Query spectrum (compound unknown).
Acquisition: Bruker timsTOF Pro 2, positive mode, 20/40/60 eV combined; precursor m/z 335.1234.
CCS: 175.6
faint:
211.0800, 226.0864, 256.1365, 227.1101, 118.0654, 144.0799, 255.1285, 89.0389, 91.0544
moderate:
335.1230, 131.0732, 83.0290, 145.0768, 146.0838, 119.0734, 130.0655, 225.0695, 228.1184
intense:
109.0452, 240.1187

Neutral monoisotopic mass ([M+H]+): 335.1234 - 1.0073 = 334.1161 Da
The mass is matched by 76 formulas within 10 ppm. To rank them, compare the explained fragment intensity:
C10H19FN8S2 +0.9 ppm, 100%
C17H19FN2O2S +3.0 ppm, 100%
C14H20F2N2O3S -0.4 ppm, 98%
C12H14F4N6O -1.2 ppm, 98%
C15H13F3N6 +2.2 ppm, 98%
Coverage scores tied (C17H19FN2O2S, C10H19FN8S2); formula set to C17H19FN2O2S (+3.0 ppm, RDBE 9).
Key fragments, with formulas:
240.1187 C16H15FN+, loss of CH5NO2S
225.0695 C10H13N2O2S+, loss of C7H7F
146.0838 C9H10N2+, loss of C8H10FO2S
131.0732 C9H9N+, loss of C8H11FNO2S
130.0655 C9H8N+, loss of C8H12FNO2S
119.0734 C8H9N+, loss of C9H11FNO2S
109.0452 C7H6F+, loss of C10H14N2O2S; fluorobenzyl
Taken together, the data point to N-[(3-fluorophenyl)methyl]-2-methanesulfonyl-1,2,3,4-tetrahydroisoquinolin-5-amine (C17H19FN2O2S; CS(=O)(=O)N1CCc2c(cccc2NCc2cccc(F)c2)C1).
